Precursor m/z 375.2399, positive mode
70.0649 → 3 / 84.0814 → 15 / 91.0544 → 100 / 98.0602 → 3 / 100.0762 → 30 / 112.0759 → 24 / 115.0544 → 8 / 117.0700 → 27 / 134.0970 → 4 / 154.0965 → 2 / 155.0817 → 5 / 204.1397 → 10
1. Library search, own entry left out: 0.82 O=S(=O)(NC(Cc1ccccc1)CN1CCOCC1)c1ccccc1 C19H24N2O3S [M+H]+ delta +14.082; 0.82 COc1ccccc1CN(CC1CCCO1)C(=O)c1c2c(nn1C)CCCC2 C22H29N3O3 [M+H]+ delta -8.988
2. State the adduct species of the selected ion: [M+H]+
3. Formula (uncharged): C20H30N4O3
4. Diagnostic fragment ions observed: 100.0762 = methylene-morpholinium, 91.0544 = benzyl/tropylium, 84.0814 = tetrahydropyridinium (piperidine type)
5. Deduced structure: CN1CC(NC(=O)NC(Cc2ccccc2)CN2CCOCC2)CCC1=O
6. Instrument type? Bruker timsTOF Pro 2
7. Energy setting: 60 eV
8. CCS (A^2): 189.5
